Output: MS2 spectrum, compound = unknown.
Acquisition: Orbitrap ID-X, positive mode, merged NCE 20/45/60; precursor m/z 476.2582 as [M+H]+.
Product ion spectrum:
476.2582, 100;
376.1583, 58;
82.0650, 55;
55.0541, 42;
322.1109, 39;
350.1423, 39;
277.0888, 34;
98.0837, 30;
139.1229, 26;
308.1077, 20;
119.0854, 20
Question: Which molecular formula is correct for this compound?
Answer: C26H30FN7O
Question: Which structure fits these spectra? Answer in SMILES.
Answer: COc1cc2c(-c3cnn4cc(N5CCC(N6CCN(C)CC6)CC5)cnc34)ccnc2cc1F
Question: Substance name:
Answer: ALK2-IN-4
